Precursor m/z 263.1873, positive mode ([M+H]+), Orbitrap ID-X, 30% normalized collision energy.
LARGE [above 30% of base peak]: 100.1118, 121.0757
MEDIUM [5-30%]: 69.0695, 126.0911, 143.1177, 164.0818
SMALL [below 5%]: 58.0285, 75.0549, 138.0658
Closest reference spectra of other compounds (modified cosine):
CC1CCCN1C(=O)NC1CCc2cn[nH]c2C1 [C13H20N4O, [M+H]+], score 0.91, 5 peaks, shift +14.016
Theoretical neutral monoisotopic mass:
262.1794
Q: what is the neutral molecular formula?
C14H22N4O
Substructures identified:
urea; pyrazole
Suggested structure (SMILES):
CN(C(=O)NC1CCc2cn[nH]c2C1)C1CCCC1
